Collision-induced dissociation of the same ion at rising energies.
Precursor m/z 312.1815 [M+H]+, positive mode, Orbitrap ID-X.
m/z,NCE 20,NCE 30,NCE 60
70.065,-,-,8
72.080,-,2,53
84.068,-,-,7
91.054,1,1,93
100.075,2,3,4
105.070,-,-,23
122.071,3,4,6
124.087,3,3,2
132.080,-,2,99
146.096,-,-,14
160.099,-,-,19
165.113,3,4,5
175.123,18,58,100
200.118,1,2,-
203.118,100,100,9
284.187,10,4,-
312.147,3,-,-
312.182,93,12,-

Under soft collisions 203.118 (C12H15N2O+) leads; under hard collisions 175.123 (C11H15N2+) leads.
Composition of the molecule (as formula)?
C17H21N5O
Tentative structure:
O=C1CN(Cc2nnc3n2CCC3)CCN1Cc1ccccc1
